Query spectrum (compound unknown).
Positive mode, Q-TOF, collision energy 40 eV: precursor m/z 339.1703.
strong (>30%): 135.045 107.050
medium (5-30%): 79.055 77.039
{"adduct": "[M+H]+", "precursor_ion": "C20H23N2O3+", "fragments": "135.045 C8H7O2+; 107.050 C7H7O+; 79.055 C6H7+; 77.039 C6H5+", "formula": "C20H22N2O3", "rdbe": "11", "groups": "amide; lactam; phenol; benzene ring", "smiles": "Cc1c(O)cccc1C(=O)NCC1CC(=O)N(C)C1c1ccccc1"}
